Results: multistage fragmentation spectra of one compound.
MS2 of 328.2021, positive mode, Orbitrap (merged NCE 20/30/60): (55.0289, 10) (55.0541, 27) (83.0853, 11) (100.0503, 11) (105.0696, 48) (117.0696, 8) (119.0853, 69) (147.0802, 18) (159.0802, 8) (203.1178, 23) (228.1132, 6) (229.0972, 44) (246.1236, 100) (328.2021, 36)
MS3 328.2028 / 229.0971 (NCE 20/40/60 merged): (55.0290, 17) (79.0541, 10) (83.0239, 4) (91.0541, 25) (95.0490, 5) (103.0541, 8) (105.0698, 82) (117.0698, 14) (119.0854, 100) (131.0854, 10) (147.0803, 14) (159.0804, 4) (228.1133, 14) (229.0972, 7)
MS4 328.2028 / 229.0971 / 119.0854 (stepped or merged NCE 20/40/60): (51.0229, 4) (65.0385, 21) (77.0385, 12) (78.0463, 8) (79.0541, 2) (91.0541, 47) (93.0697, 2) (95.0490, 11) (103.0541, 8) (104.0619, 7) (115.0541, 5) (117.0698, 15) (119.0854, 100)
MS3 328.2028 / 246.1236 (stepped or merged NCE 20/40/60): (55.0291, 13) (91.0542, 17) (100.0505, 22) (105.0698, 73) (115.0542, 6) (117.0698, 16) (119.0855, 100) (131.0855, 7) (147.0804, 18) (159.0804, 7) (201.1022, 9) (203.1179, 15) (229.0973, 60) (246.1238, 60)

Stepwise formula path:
C19H26N3O2+, minus C6H13N gives C13H13N2O2+, minus C4H2N2O2 gives C9H11+
C19H26N3O2+, minus C6H10 gives C13H16N3O2+
- How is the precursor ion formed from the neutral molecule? [M+H]+
- Which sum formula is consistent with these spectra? C19H25N3O2
- Which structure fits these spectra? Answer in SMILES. Cc1cccc(CCc2nc(CC(=O)NC3CCCCC3)no2)c1
